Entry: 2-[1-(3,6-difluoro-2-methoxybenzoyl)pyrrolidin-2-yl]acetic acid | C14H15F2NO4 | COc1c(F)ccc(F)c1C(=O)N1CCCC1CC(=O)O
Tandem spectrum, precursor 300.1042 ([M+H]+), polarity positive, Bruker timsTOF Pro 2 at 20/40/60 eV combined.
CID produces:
100.0126; 3 C5H2F2+ / 128.0078; 11 C6H2F2O+ / 156.0029; 36 C7H2F2O2+ / 171.0268; 100 C8H5F2O2+ / 240.0836; 27 C12H12F2NO2+ / 282.0945; 9 C14H14F2NO3+ / 300.1048; 2 C14H16F2NO4+
Collision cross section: 158.8
